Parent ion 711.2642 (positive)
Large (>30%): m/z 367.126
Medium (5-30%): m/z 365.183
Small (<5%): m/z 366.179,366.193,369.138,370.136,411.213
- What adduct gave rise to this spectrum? [2M+Na]+
- Composition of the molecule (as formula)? C18H20N2O5
- Major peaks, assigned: 367.126 C18H20N2NaO5+
- Instrument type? Bruker timsTOF Pro 2
- Collision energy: stepped 20/40/60 eV
- CCS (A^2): 270.6
